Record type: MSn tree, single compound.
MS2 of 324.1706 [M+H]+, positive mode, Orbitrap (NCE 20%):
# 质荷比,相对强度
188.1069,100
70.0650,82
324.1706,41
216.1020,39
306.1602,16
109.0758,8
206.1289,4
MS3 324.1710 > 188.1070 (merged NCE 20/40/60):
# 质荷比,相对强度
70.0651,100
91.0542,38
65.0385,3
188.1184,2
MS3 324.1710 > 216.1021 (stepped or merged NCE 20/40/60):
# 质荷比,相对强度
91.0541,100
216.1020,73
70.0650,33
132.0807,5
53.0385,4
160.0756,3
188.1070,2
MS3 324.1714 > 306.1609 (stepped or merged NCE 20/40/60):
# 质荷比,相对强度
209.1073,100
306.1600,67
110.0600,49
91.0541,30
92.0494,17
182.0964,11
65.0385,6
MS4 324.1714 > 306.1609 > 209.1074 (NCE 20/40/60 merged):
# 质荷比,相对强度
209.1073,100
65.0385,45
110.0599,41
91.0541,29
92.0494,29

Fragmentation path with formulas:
C19H22N3O2+ -(C7H8N2O)-> C12H14NO+
C19H22N3O2+ -(C6H8N2)-> C13H14NO2+
C19H22N3O2+ -(H2O)-> C19H20N3O+
Proposed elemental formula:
C19H21N3O2
Elucidated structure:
Cc1cccc(NC(=O)C2CCCN2C(=O)Cc2ccccc2)n1
